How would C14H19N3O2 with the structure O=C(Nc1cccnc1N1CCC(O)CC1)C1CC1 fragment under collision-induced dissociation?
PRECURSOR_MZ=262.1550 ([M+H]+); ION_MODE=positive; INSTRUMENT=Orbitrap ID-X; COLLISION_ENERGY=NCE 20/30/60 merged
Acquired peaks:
#Mass	abundance [%]	Annotation
262.155	100	C14H20N3O2+
194.128	41	C10H16N3O+
69.033	38	C4H5O+
122.071	26	C6H8N3+
81.033	25	C5H5O+
176.118	24	C10H14N3+
151.086	19	C8H11N2O+
132.044	9	C8H6NO+
41.038	8	C3H5+
123.055	8	C6H7N2O+
244.144	6	C14H18N3O+
148.086	6	C8H10N3+
